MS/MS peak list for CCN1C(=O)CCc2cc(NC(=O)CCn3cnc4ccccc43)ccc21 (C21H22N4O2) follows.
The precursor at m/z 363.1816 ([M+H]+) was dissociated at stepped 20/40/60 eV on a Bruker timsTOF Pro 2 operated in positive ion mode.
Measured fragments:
over 30% | 189.1032 [C11H13N2O+]; 363.1836 [C21H23N4O2+]
5 to 30% | 119.0619 [C7H7N2+]; 133.0770 [C8H9N2+]; 161.0717 [C9H9N2O+]; 161.1079 [C10H13N2+]; 203.1187 [C12H15N2O+]; 245.1292 [C14H17N2O2+]
Ion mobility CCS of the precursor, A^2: 199.6
